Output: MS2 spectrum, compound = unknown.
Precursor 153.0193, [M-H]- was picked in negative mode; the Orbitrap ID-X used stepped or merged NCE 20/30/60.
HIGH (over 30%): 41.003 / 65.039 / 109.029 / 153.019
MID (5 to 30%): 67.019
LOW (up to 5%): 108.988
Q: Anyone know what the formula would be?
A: C7H6O4
Q: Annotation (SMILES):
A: O=C(O)c1ccc(O)cc1O
Q: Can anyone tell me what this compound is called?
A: 2,4-dihydroxybenzoic acid
